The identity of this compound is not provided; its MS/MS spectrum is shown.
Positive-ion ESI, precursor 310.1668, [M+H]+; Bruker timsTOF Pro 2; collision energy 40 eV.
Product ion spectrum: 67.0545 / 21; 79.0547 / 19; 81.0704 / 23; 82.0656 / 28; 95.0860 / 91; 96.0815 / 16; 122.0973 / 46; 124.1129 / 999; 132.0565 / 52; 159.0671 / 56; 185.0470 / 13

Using [M+H]+, the arithmetic 310.1668 - 1.0073 gives 309.1595 Da for M.
Formula: C17H19N5O, +1.8 ppm, RDBE 11 (one of 21 candidates at 10 ppm).
Main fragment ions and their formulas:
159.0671 C8H7N4+, loss of C9H13NO
132.0565 C7H6N3+, loss of C10H14N2O
124.1129 C8H14N+, loss of C9H6N4O
122.0973 C8H12N+, loss of C9H8N4O
95.0860 C7H11+, loss of C10H9N5O
Which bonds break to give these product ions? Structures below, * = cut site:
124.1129 *C12CCCCC1NCC2
122.0973 *C12CCCCC1NCC2
Result: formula C17H19N5O, SMILES c1cn2cncc2cc1-c1noc(C23CCCCC2NCC3)n1
